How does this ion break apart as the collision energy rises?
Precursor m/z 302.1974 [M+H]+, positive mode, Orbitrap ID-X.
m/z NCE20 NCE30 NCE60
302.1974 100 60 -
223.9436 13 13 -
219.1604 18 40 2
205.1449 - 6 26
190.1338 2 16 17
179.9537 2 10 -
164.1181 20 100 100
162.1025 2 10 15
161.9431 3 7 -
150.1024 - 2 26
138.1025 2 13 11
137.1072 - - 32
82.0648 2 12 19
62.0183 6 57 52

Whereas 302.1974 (C16H24N5O+) is the most intense fragment under gentle conditions, 164.1181 (C9H14N3+) prevails under harsh ones.
Major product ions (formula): 219.1604 C12H19N4+, 205.1449 C11H17N4+, 190.1338 C11H16N3+, 164.1181 C9H14N3+, 162.1025 C9H12N3+, 150.1024 C8H12N3+, 138.1025 C7H12N3+, 137.1072 C8H13N2+
Identify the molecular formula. C16H23N5O
Give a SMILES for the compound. Cc1nc(C)c(C)c(N2CCN(Cc3cc(C)on3)CC2)n1
